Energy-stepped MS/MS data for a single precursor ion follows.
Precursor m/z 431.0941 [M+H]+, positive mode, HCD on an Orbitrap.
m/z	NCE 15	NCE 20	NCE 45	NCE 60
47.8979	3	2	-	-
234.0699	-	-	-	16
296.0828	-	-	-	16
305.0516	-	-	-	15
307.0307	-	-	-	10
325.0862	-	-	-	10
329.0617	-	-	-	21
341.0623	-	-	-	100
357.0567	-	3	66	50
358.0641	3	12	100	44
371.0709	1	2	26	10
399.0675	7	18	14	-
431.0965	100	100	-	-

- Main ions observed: 399.0675 C19H16ClN4O2S+, 357.0567 C17H14ClN4OS+, 341.0623 C17H14ClN4S+, 329.0617 C16H14ClN4S+, 234.0699 C11H12N3OS+
- From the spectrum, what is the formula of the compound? C20H19ClN4O3S
- Structural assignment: COC(=O)CC1N=C(c2ccc(Cl)cc2)c2c(sc(CO)c2C)-n2c(C)nnc21
